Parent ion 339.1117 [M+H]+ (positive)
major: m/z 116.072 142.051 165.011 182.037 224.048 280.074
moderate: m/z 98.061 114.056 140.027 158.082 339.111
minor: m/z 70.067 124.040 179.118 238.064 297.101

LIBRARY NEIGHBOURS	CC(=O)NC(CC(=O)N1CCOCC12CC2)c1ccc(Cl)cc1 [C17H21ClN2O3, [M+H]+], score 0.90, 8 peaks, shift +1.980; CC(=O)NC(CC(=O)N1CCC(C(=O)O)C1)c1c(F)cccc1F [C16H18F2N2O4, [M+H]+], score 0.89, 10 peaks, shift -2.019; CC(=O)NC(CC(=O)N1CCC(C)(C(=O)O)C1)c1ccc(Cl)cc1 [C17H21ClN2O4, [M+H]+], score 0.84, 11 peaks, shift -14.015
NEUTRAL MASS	338.1033
CANDIDATE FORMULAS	C15H19FN4S2 (+2.7 ppm), C16H19ClN2O4 (+3.2 ppm), C11H20Cl2N6O2 (+5.8 ppm), C13H23ClN2O4S (-6.8 ppm), C13H20ClF5O2 (-8.2 ppm); 82 CHNOPSFCl formulas within 10 ppm
FORMULA	C16H19ClN2O4
GROUPS	carboxylic acid, amide, benzene ring, pyrrolidine, aryl chloride
SMILES	CC(=O)NC(CC(=O)N1CCC(C(=O)O)C1)c1ccc(Cl)cc1
INSTRUMENT	Bruker timsTOF Pro 2
COLLISION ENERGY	20 eV
CCS	182.1
